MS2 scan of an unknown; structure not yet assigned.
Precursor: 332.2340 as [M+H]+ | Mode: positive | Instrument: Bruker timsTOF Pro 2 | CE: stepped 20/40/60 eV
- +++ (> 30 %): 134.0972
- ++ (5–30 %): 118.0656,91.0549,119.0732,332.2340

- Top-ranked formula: C19H29N3O2
- Canonical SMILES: CN(C)c1ccccc1CN1CCCCC1C(=O)N1CCOCC1
